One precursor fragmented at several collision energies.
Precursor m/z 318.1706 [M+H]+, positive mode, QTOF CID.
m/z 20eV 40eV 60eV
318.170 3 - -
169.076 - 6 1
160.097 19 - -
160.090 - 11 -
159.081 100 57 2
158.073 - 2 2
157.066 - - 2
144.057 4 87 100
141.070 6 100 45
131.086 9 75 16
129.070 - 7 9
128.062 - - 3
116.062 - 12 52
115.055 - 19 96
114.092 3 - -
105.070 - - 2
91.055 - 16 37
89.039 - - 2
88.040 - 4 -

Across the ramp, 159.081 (C11H11O+) is the base peak at the low end and 144.057 (C10H8O+) at the high end.
Which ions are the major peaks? 160.097 C7H14NO3+; 160.090 C11H12O+; 159.081 C11H11O+; 144.057 C10H8O+; 141.070 C11H9+; 131.086 C10H11+; 116.062 C9H8+; 115.055 C9H7+
Predicted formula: C18H23NO4
Propose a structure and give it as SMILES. Cc1ccccc1C1CC1C(=O)N(CC(=O)O)C1CCOCC1
